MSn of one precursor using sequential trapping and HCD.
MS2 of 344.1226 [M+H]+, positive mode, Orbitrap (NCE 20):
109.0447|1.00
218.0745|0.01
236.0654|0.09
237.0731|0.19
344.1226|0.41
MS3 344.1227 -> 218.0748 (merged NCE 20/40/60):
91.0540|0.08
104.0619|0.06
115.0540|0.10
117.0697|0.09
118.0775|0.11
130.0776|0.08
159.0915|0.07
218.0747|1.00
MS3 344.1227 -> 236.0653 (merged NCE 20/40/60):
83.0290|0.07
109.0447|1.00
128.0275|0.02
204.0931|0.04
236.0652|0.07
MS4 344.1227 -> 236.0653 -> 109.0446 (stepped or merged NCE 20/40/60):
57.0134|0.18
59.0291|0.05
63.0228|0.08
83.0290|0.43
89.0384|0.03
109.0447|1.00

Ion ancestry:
C18H19FN3OS+ -(C7H7FO)-> C11H12N3S+
C18H19FN3OS+ -(C7H8O)-> C11H11FN3S+ -(C4H5N3S)-> C7H6F+
1. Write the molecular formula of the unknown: C18H18FN3OS
2. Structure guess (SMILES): Cc1ccccc1OCc1nnc(SCc2ccc(F)cc2)n1C
